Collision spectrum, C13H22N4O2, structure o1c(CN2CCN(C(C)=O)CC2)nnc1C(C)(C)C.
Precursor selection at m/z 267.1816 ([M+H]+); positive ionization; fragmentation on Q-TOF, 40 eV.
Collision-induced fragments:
strong (>30%): 99.0922 [C5H11N2+] 112.0764 [C6H10NO+] 141.1031 [C7H13N2O+]
medium (5-30%): 70.0655 [C4H8N+] 82.0657 [C5H8N+] 86.0604 [C4H8NO+]
weak (<5%): 84.0678 [C4H8N2+] 98.0844 [C5H10N2+]
